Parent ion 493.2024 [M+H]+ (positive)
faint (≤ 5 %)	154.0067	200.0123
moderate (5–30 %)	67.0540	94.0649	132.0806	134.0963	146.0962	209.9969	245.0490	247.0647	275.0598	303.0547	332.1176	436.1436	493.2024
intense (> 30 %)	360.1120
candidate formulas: C33H24N4O (+0.2 ppm), C23H35Cl2FN2O4 (-1.4 ppm), C24H36Cl2F2N2S (+1.4 ppm), C25H28N6O3S (+1.6 ppm); 152 CHNOPSFCl formulas within 5 ppm
formula: C25H28N6O3S
class: Organoheterocyclic compounds > Tetrahydroisoquinolines
smiles: O=C(NC1CC1)C1CCCN(c2nc3ncn(CC(=O)N4CCc5ccccc5C4)c(=O)c3s2)C1
instrument: Orbitrap ID-X
collision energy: stepped or merged NCE 20/30/60
